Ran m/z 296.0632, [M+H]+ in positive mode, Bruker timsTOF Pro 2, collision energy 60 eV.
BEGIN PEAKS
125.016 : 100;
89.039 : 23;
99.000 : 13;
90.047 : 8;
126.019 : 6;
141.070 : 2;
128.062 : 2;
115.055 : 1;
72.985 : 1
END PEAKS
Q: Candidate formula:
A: C13H14ClN3OS
Q: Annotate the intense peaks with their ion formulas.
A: 125.016 C5H5N2S+; 99.000 C3H3N2S+; 89.039 C7H5+
Q: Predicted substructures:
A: amide, benzene ring, aryl chloride
Q: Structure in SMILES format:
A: n1nsc(C(=O)N(C)Cc2ccc(Cl)cc2)c1CC
